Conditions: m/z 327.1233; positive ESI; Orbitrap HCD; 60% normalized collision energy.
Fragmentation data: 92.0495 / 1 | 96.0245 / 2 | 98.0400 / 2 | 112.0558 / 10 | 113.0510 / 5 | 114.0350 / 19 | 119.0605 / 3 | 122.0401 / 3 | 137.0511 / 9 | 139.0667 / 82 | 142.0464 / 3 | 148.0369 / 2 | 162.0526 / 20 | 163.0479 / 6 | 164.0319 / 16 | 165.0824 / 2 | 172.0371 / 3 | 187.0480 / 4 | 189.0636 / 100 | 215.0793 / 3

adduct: [M+H]+
formula: C15H14F4N4
fragments: 215.0793 C10H10F3N2+; 189.0636 C8H8F3N2+; 187.0480 C8H6F3N2+; 163.0479 C6H6F3N2+; 139.0667 C7H8FN2+; 137.0511 C7H6FN2+; 119.0605 C7H7N2+; 113.0510 C5H6FN2+
groups: pyridine; piperazine; trifluoromethyl; aryl fluoride
smiles: Fc1ccc(N2CCN(c3ccc(C(F)(F)F)cn3)CC2)nc1
name: 1-(5-fluoropyridin-2-yl)-4-[5-(trifluoromethyl)pyridin-2-yl]piperazine
